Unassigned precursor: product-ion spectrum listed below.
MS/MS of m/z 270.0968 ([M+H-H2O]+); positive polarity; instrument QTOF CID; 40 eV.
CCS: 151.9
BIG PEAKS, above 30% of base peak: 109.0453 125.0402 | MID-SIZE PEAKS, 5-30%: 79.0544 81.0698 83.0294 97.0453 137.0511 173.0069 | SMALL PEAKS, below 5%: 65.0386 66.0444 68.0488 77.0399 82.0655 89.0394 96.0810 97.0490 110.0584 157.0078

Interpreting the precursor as [M+H-H2O]+ gives M = 270.0968 + 17.0033, i.e. 287.1001 Da.
Taking C13H18FNO3S from the 28 candidates at 10 ppm (+3.3 ppm error, RDBE 5).
Sub-formulas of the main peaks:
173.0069 C7H6FO2S+, loss of C6H11N
137.0511 C4H11NO2S+, loss of C9H6F
109.0453 C7H6F+, loss of C6H11NO2S; fluorobenzyl
97.0453 C6H6F+, loss of C7H11NO2S
81.0698 C6H9+, loss of C7H8FNO2S
79.0544 C6H7+, loss of C7H10FNO2S
68.0488 C4H6N+, loss of C9H11FO2S
Structural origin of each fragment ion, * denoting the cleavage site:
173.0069 *S(=O)(=O)c1ccc(C)cc1F
109.0453 *c1ccc(C)cc1F
97.0453 *c1ccc(*)c(F)c1
Here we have 2-fluoro-4-methyl-N-[2-(oxolan-2-yl)ethyl]benzene-1-sulfonamide, C13H18FNO3S, whose SMILES is Cc1ccc(S(=O)(=O)NCCC2CCCO2)c(F)c1.
